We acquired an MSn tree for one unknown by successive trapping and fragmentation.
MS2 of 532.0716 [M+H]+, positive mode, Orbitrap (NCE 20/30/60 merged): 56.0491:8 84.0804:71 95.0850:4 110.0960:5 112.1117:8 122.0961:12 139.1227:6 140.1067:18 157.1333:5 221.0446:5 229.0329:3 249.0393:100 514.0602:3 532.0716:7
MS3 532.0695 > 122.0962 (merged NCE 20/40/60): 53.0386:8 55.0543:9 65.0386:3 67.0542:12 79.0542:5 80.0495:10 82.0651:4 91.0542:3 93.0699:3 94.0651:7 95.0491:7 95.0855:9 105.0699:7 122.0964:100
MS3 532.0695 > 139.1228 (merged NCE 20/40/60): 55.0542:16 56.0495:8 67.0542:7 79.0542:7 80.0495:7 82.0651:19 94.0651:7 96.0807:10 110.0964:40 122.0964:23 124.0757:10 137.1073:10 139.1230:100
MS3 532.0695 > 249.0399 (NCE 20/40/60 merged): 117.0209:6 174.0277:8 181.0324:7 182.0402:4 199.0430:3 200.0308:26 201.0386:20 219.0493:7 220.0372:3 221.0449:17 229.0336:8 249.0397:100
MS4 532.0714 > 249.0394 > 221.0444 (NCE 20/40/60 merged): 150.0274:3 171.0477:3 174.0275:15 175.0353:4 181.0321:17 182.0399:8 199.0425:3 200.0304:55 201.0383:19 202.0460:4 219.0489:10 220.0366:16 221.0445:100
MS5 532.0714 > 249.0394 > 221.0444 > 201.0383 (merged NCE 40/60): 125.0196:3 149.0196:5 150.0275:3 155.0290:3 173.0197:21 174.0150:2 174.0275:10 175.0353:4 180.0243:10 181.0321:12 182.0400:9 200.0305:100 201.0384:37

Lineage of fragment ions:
C21H22F3IN3O2+ -(C13H10F3IN2O2)-> C8H12N+
C21H22F3IN3O2+ -(C13H7F3INO2)-> C8H15N2+
C21H22F3IN3O2+ -(C8H16IN2O)-> C13H6F3NO+ -(CO)-> C12H6F3N+ -(FH)-> C12H5F2N+
Formula	C21H21F3IN3O2
Smiles	O=C(c1ccc(F)c(F)c1Nc1ccc(I)cc1F)N1CC(O)(C2CCCCN2)C1
Name	Cobimetinib
